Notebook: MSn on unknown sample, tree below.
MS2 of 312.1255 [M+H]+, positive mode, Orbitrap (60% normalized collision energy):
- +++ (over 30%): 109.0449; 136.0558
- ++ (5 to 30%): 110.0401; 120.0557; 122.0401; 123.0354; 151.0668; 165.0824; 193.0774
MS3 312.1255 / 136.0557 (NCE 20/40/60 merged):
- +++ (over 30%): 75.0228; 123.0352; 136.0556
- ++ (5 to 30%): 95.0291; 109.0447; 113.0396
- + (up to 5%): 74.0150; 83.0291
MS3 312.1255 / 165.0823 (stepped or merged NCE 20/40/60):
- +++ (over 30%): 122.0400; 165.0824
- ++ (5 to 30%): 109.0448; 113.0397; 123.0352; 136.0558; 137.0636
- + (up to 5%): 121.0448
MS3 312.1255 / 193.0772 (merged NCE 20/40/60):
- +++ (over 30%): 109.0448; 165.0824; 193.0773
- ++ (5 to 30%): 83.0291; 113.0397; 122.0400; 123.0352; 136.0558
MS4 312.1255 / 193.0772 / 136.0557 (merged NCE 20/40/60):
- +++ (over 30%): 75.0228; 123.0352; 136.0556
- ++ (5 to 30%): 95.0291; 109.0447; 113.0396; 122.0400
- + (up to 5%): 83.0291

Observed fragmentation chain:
C16H15FN5O+, minus C8H8N4O gives C8H7FN+
C16H15FN5O+, minus C7H5N3O gives C9H10FN2+
C16H15FN5O+, minus C6H5N3 gives C10H10FN2O+, minus C2H3NO gives C8H7FN+
FORMULA	C16H14FN5O
SMILES	CC(=NNC(=O)Cn1nc2ccccc2n1)c1ccc(F)cc1
